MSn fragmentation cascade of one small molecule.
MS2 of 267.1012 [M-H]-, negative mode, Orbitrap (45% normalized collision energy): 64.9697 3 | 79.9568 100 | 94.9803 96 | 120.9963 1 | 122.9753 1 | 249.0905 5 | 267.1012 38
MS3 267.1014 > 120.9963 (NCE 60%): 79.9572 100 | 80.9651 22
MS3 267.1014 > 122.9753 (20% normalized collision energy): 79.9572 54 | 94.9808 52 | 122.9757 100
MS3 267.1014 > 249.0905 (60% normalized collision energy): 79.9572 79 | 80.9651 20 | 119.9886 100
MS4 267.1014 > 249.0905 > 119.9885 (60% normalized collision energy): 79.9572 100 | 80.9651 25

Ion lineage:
C9H19N2O5S- -(C6H14N2O2)-> C3H5O3S-
C9H19N2O5S- -(C7H16N2O)-> C2H3O4S-
C9H19N2O5S- -(H2O)-> C9H17N2O4S- -(C6H13N2O)-> C3H4O3S-
FORMULA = C9H20N2O5S
SMILES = O=S(=O)(O)CC(O)CN1CCN(CCO)CC1
NAME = HEPPSO
